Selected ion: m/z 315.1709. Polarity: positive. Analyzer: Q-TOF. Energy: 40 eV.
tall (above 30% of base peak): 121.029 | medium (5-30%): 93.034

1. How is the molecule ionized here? [M+H]+
2. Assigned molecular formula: C18H22N2O3
3. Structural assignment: Cc1cc(CN(C)C(=O)c2ccc(OC3CCCC3)cc2)no1
